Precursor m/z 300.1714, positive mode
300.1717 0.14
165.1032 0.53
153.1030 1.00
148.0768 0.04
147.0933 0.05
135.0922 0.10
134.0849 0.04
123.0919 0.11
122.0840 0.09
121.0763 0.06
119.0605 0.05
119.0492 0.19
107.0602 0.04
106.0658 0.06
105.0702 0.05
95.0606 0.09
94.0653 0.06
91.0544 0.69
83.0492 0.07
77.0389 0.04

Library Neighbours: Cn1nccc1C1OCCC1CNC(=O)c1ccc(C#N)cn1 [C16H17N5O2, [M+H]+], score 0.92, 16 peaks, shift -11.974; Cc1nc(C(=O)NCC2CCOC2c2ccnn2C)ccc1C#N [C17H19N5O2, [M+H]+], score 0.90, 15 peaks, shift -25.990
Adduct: [M+H]+
Candidate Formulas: C17H21N3O2 (+2.5 ppm), C14H25ClF3N (+4.6 ppm), C9H25N5O4S (+4.7 ppm), C13H27ClFNO3 (-7.4 ppm), C12H19F2N7 (-9.6 ppm); 22 CHNOPSFCl formulas within 10 ppm
Formula: C17H21N3O2
Groups: amide, pyrazole
Name: N-{[(2R,3S)-2-(1-methyl-1H-pyrazol-5-yl)oxolan-3-yl]methyl}cyclohepta-2,4,6-triene-1-carboxamide
Smiles: Cn1nccc1C1OCCC1CNC(=O)C1C=CC=CC=C1
Instrument: Bruker timsTOF Pro 2
Collision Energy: 20/40/60 eV combined
Ccs: 169.4
